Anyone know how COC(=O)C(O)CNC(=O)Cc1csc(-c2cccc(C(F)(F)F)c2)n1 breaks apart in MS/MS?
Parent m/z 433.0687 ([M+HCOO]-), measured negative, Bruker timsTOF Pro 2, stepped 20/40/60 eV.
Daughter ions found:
strong (>30%): 355.0369 [C15H10F3N2O3S-] 327.0418 [C14H10F3N2O2S-]
medium (5-30%): 387.0615 [C16H14F3N2O4S-]
weak (<5%): 297.0324 268.0049 [C12H5F3NOS-] 242.0250 84.0083 [C3H2NO2-]
Collision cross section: 200.0
